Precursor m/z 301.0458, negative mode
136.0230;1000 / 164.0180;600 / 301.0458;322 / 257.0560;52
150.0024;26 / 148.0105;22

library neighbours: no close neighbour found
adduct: [M-H]-
formula: C15H11FN2O2S
fragments: 257.0560 C14H10FN2S-; 164.0180 C8H6NOS-; 136.0230 C7H6NS-
smiles: c1(NC(=O)Cn2c(=O)sc3ccccc32)cccc(F)c1
instrument: Orbitrap ID-X
collision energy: NCE 20
